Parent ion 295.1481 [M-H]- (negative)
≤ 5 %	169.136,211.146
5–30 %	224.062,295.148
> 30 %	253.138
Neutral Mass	296.1558
Candidate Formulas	C15H24N2O2S (-1.6 ppm), C17H25ClO2 (+3.6 ppm), C23H20 (-3.8 ppm), C13H23F3N2S (+6.7 ppm), C11H20N8S (+7.5 ppm); 25 CHNOPSFCl formulas within 10 ppm
Formula	C15H24N2O2S
Precursor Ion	C15H23N2O2S-
Fragments	253.138 C13H21N2OS-; 224.062 C10H12N2O2S-
Smiles	CCC(CC)C(NC(=O)CN(C)C(C)=O)c1cccs1
Instrument	Bruker timsTOF Pro 2
Collision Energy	20 eV
Ccs	194.9
